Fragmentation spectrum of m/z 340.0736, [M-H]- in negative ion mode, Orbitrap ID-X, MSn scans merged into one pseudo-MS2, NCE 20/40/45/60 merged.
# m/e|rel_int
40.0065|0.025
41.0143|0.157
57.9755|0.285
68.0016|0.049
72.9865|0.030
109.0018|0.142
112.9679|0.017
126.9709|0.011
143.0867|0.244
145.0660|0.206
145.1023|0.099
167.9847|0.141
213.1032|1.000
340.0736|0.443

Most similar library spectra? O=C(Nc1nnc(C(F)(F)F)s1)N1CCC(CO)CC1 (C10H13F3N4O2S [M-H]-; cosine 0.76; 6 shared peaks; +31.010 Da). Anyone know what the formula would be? C15H14F3N3OS. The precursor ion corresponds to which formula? C15H13F3N3OS-. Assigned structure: Cc1cc(C)cc(C2(C(=O)Nc3nnc(C(F)(F)F)s3)CC2)c1.
